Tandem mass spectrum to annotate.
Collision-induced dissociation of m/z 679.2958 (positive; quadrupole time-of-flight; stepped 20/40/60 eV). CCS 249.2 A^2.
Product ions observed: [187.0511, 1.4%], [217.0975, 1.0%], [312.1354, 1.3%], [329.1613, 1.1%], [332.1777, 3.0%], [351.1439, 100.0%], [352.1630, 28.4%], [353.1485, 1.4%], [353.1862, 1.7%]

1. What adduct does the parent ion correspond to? [2M+Na]+
2. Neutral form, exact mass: 328.1535
3. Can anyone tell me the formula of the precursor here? C34H40N8NaO6+
4. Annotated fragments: 351.1439 C17H20N4NaO3+
5. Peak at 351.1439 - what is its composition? C17H20N4NaO3+
6. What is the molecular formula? C17H20N4O3
7. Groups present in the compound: amide; benzene ring
8. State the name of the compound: 1-[2-(1-oxo-1,2-dihydrophthalazin-2-yl)acetamido]cyclohexane-1-carboxamide
9. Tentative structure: NC(=O)C1(NC(=O)Cn2ncc3ccccc3c2=O)CCCCC1
